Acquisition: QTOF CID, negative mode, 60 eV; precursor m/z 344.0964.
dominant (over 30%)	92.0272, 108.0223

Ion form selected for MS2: [M-H]-
Neutral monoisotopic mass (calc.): 345.1035
Identify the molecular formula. C18H19NO4S
Any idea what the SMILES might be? O=C(CS(=O)(=O)c1ccc(O)cc1)NC1(c2ccccc2)CCC1
